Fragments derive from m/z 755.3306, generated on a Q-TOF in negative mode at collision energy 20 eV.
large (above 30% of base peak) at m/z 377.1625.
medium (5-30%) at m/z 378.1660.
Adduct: [2M-H]-
Formula: C21H22N4O3
